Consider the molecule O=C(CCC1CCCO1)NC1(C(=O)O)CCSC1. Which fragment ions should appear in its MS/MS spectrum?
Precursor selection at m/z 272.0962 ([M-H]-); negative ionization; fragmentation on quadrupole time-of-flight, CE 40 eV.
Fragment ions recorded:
High (>30%) | 152.1079 [C9H14NO-], 182.1185 [C10H16NO2-]
Mid (5-30%) | 107.0493 [C7H7O-], 125.0598 [C7H9O2-], 164.1082 [C10H14NO-]
Low (<5%) | 81.0705 [C6H9-], 95.0489 [C6H7O-], 141.0914
Collision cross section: 179.1
